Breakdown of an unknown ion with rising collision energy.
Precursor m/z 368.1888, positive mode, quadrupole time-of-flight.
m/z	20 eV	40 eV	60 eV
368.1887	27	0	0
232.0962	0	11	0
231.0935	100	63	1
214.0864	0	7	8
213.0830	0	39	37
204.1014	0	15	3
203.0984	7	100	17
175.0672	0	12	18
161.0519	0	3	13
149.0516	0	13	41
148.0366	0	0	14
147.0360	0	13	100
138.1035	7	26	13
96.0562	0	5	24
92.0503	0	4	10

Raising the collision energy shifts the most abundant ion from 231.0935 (C13H12FN2O+) to 147.0360 (C8H4FN2+).
Question: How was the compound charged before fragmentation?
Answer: [M+H]+
Question: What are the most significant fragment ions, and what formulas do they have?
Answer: 231.0935 C13H12FN2O+; 213.0830 C13H10FN2+; 203.0984 C12H12FN2+; 175.0672 C10H8FN2+; 161.0519 C9H6FN2+; 149.0516 C8H6FN2+; 147.0360 C8H4FN2+
Question: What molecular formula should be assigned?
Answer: C20H22FN5O
Question: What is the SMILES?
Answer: CC1CC1c1cc(NC(=O)C2CCN(c3ccc(C#N)cc3F)CC2)[nH]n1
